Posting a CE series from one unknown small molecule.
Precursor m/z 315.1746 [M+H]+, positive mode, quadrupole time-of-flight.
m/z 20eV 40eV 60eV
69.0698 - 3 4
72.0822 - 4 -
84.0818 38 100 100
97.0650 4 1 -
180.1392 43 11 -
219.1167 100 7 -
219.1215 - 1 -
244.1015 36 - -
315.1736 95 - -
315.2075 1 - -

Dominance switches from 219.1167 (C9H19N2O2S+) to 84.0818 (C5H10N+) across the collision energy range.
Peak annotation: 244.1015 C11H18NO3S+, 219.1167 C9H19N2O2S+, 180.1392 C11H18NO+, 84.0818 C5H10N+
What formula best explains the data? C15H26N2O3S
What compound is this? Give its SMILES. O=C(C1CCCC1)N1CCCC(S(=O)(=O)N2CCCC2)C1
